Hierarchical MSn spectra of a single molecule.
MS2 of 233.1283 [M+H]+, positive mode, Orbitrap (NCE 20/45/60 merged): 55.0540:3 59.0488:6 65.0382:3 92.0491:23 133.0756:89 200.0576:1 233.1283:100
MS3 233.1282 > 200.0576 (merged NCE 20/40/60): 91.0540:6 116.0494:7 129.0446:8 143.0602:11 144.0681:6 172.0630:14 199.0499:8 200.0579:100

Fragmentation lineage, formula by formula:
C13H17N2O2+ -(C2H9)-> C11H8N2O2+
1. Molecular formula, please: C13H16N2O2
2. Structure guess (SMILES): Cc1nc2ccccc2n1C(C(=O)O)C(C)C
3. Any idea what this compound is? 3-methyl-2-(2-methyl-1H-1,3-benzodiazol-1-yl)butanoic acid
